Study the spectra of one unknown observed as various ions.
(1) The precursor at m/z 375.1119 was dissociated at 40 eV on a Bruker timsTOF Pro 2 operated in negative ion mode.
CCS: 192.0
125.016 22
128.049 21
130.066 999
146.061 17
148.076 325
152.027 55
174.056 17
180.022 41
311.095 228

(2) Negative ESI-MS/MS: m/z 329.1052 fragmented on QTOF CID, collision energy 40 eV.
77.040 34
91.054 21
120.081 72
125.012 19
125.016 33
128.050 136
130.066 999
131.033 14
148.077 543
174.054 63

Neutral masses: 330.1137 from 375.1119 as [M+HCOO]-; 330.1125 from 329.1052 as [M-H]-.
1. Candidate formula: C18H19ClN2O2
2. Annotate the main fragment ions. from the [M-H]- precursor, 174.054 C10H8NO2-; 148.077 C9H10NO-; 130.066 C9H8N-; 128.050 C9H6N-; 120.081 C8H10N-
3. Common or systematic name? 1-[(4-chloro-3-methylphenyl)methyl]-3-(2-hydroxy-2,3-dihydro-1H-inden-1-yl)urea
4. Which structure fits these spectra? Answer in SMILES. Cc1cc(CNC(=O)NC2c3ccccc3CC2O)ccc1Cl
